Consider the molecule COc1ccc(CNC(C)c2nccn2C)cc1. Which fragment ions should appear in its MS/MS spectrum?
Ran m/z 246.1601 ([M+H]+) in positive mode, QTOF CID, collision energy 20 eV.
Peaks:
# INTENSE
121.065,109.076
# MODERATE
83.061
